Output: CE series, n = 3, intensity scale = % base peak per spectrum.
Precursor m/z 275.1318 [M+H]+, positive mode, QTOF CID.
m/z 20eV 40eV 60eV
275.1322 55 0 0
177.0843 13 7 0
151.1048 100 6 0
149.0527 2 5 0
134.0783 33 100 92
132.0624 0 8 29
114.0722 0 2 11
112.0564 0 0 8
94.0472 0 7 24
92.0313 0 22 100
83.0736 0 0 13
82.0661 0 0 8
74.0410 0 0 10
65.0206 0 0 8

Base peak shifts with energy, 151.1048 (C6H13F2N2+) first, then 92.0313 (C3H4F2N+) at the top of the ramp.
Q: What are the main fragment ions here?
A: 177.0843 C7H11F2N2O+, 151.1048 C6H13F2N2+, 134.0783 C6H10F2N+, 132.0624 C6H8F2N+, 114.0722 C6H9FN+, 94.0472 C3H6F2N+, 92.0313 C3H4F2N+, 83.0736 C5H9N+
Q: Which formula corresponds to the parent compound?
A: C11H16F2N4O2
Q: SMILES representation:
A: Cc1nocc1NC(=O)NC1CCN(CC(F)F)C1
